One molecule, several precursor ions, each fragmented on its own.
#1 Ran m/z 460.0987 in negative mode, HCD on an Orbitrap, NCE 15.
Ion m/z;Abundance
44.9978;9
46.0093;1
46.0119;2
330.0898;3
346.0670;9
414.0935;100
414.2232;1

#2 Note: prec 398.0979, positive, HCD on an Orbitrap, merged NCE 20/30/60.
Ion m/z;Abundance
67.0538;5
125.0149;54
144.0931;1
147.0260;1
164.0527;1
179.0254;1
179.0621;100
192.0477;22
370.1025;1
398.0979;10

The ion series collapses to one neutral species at 415.1005 from 460.0987 as [M+HCOO]-, 415.1012 from 398.0979 as [M+H-H2O]+.
Formula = C22H22ClNO3S
Fragments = from the [M+HCOO]- precursor, 414.0935 C22H21ClNO3S-; 346.0670 C18H17ClNO2S-; 330.0898 C18H17ClNO3-
Smiles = O=C(NCC(O)(c1ccsc1)c1ccco1)C1(c2ccc(Cl)cc2)CCCC1
